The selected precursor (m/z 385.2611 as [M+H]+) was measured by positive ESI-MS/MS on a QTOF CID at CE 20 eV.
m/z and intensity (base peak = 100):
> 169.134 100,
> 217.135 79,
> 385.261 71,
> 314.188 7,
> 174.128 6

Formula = C22H32N4O2
Groups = lactam; tertiary amine; urea; benzene ring; piperidine; pyrrolidine
Smiles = CN1CCC2(CCN(C(=O)NC(CN3CCCC3)c3ccccc3)CC2)C1=O
Name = 2-methyl-1-oxo-N-[1-phenyl-2-(pyrrolidin-1-yl)ethyl]-2,8-diazaspiro[4.5]decane-8-carboxamide
